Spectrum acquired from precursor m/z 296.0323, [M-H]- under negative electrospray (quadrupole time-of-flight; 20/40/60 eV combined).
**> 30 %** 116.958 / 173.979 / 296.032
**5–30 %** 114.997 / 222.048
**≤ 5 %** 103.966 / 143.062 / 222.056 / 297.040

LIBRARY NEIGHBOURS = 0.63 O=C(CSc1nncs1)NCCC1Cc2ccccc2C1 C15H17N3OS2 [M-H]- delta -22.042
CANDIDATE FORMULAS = C12H12FN3OS2 (-3.4 ppm), C12H4FN7O2 (-5.0 ppm), C14H10ClF2NO2 (+9.3 ppm); 56 CHNOPSFCl formulas within 10 ppm
FORMULA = C12H12FN3OS2
FRAGMENTS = 173.979 C4H4N3OS2-, 116.958 C2HN2S2-
RDBE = 8
SMILES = O=C(CSc1nncs1)NCCc1ccccc1F
